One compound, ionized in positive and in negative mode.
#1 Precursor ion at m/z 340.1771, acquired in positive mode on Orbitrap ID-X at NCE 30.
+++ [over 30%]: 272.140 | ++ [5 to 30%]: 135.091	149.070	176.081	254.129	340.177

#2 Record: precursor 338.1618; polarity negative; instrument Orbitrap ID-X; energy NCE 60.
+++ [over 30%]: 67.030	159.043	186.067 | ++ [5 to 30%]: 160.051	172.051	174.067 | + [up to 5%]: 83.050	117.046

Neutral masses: 339.1698 from 340.1771 as [M+H]+; 339.1691 from 338.1618 as [M-H]-.
Formula: C18H21N5O2
Fragments: from the [M+H]+ precursor, 272.140 C15H18N3O2+; 254.129 C15H16N3O+; 176.081 C9H10N3O+; 149.070 C8H9N2O+; 135.091 C8H11N2+
Smiles: n1cnc2c(OC)cccc2c1NC1CC(Cn2ccnc2)CC1O
